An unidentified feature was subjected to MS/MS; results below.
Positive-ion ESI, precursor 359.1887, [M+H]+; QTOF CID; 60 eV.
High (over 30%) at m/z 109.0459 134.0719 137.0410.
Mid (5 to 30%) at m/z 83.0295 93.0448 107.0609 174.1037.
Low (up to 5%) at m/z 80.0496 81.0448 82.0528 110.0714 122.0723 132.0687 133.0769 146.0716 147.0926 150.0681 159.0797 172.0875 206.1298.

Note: [M+H]+ assumed; M = 359.1887 - 1.0073 = 358.1814 Da.
59 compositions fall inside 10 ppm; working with C19H23FN4O2 (+2.6 ppm; RDBE 10).
Fragment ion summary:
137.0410 C8H6FO+, loss of C11H18N4O
109.0459 C7H6F+, loss of C12H18N4O2; fluorobenzyl
107.0609 C6H7N2+, loss of C13H17FN2O2
93.0448 C5H5N2+, loss of C14H19FN2O2
These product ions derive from COC1CC(CNC(=O)c2ccc(F)c(C)c2)N(c2cc(C)ncn2)C1, molecular formula C19H23FN4O2.
Configuration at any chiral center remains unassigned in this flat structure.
